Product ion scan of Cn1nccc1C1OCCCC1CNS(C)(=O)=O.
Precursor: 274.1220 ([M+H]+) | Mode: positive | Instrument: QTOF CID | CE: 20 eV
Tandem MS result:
> 85.065 34 C5H9O+
> 97.065 140 C6H9O+
> 108.012 73 C2H6NO2S+
> 167.119 746 C9H15N2O+
> 179.119 168 C10H15N2O+
> 192.070 50 C7H14NO3S+
> 274.123 1000 C11H20N3O3S+
Ion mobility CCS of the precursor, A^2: 155.1
